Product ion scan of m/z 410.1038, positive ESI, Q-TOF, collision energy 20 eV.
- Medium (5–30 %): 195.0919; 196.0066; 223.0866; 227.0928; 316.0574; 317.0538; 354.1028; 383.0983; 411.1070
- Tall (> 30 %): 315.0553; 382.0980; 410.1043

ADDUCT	[M+H]+
PRECURSOR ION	C18H16N7O3S+
FORMULA	C18H15N7O3S
SMILES	O=C(Cn1nnc2ccccc21)Nc1ccc(S(=O)(=O)Nc2ncccn2)cc1
